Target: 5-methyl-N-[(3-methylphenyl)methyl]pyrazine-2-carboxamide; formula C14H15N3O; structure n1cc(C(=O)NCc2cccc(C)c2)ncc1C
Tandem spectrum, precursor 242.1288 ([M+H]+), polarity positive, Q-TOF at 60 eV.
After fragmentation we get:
peak 68.0494 / 0.10, peak 77.0384 / 1.00, peak 78.0350 / 0.03, peak 79.0542 / 0.41, peak 91.0549 / 0.06, peak 93.0704 / 0.06, peak 95.0605 / 0.36, peak 103.0552 / 0.29, peak 105.0702 / 0.51, peak 128.0632 / 0.06, peak 181.0790 / 0.03.
